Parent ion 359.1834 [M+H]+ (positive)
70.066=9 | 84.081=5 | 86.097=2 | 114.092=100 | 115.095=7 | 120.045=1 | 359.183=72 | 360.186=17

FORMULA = C17H22N6O3
PRECURSOR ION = C17H23N6O3+
RDBE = 10
SMILES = NC(=O)Nc1ccc(C(=O)Nc2cnn(CCN3CCOCC3)c2)cc1
NAME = 4-(carbamoylamino)-N-{1-[2-(morpholin-4-yl)ethyl]-1H-pyrazol-4-yl}benzamide
INSTRUMENT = Bruker timsTOF Pro 2
COLLISION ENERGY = 20/40/60 eV combined
CCS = 198.0
